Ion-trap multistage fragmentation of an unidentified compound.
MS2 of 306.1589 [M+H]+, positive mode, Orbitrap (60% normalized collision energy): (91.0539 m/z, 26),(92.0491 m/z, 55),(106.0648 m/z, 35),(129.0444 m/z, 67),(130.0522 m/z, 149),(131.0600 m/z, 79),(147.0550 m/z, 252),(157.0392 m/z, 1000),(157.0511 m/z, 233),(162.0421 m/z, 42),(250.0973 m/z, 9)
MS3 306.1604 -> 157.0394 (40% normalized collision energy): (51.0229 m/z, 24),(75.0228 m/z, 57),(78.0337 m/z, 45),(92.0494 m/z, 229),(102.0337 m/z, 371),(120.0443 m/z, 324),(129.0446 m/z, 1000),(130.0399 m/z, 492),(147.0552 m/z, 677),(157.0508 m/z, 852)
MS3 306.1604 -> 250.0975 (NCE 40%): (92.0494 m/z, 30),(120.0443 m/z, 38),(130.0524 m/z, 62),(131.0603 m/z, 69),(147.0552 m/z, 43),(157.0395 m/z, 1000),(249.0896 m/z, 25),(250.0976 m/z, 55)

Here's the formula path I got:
C19H20N3O+ -(C10H15N)-> C9H5N2O+
C19H20N3O+ -(C4H8)-> C15H12N3O+
formula: C19H19N3O
smiles: CCCCc1ccc(NC(=O)c2ccc3nccnc3c2)cc1
name: N-(4-butylphenyl)quinoxaline-6-carboxamide
